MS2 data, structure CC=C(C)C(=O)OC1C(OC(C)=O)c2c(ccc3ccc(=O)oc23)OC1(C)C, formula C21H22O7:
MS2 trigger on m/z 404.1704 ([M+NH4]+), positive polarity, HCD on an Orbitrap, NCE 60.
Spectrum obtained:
{"mass": [55.0542,115.0544,128.0622,129.0700,143.0858,153.0701,155.0856,156.0572,157.0650,159.0443,171.0446,171.0809,181.0653,184.0525,185.0602,187.0396,199.0395,199.0758,212.0474,227.0709], "int": [0.030,0.030,0.147,0.040,0.240,0.071,0.061,0.023,0.023,0.103,0.107,0.208,0.057,0.098,0.042,0.023,0.592,0.360,0.064,1.000], "annotation": ["C4H7+","C9H7+","","","","","","C11H8O+","C11H9O+","C10H7O2+","C11H7O2+","C12H11O+","C13H9O+","C12H8O2+","C12H9O2+","C11H7O3+","C12H7O3+","C13H11O2+","C13H8O3+","C14H11O3+"]}
